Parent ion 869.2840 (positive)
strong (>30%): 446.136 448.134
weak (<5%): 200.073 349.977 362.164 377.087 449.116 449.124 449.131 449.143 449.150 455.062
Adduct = [2M+Na]+
Formula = C22H22ClN5O2
Precursor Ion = C44H44Cl2N10NaO4+
Instrument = Bruker timsTOF Pro 2
Collision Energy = stepped 20/40/60 eV
Ccs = 272.0
